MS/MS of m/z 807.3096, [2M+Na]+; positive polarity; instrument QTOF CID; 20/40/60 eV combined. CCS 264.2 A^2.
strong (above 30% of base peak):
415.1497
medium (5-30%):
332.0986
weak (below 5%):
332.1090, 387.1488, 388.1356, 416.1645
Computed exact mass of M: 392.1597. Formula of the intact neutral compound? C20H20N6O3. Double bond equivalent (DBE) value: 14.
